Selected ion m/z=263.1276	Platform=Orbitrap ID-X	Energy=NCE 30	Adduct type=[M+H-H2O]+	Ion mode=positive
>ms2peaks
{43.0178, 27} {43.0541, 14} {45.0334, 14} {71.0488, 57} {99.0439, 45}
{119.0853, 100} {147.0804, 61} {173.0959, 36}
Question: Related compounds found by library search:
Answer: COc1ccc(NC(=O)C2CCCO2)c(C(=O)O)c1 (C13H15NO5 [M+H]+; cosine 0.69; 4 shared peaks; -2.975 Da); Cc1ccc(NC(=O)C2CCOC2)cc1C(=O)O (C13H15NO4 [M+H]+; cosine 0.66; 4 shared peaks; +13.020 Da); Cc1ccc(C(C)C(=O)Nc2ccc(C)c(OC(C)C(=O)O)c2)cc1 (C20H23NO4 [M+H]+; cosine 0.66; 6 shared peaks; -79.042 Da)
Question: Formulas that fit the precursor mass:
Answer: C15H20O5 (-0.7 ppm), C8H20N6O3S (-3.1 ppm), C16H24S2 (-3.8 ppm); 12 CHNOPSFCl formulas within 5 ppm
Question: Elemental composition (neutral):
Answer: C15H20O5
Question: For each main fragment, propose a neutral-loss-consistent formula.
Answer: 173.0959 C12H13O+, 147.0804 C10H11O+, 119.0853 C9H11+, 99.0439 C5H7O2+, 71.0488 C4H7O+
Question: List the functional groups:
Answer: ketone, alcohol, epoxide
Question: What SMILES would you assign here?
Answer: OC1CC(C)C2(C)C(=CC(=O)C3(C(=C)CO)OC32)C1O
